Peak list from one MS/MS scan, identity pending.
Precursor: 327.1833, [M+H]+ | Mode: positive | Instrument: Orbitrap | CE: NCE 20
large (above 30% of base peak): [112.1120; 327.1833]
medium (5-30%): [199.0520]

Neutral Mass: 326.1761
Precursor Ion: C17H28ClN2O2+
Fragments: 199.0520 C10H12ClO2+; 112.1120 C7H14N+
Formula: C17H27ClN2O2
Rdbe: 5
Groups: methoxy; secondary amine; tertiary amine; benzene ring; pyrrolidine; aryl chloride
Smiles: CCOc1cc(CNCC2CCCN2CC)cc(Cl)c1OC
